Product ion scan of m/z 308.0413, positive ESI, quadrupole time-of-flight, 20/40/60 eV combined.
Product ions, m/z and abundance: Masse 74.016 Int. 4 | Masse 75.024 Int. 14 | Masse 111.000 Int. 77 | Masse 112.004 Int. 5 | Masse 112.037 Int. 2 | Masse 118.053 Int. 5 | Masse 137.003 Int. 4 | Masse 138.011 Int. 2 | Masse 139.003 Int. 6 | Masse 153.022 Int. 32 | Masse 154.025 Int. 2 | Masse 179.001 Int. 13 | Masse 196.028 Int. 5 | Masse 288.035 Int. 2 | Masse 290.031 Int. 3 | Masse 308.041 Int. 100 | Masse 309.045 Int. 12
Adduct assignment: [M+H]+. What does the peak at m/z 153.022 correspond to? C7H6ClN2+. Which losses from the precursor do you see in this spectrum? H2O (water) to 290.031. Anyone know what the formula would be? C11H9ClF3N3O2. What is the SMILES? OC(CNc1nnc(-c2cccc(Cl)c2)o1)C(F)(F)F.
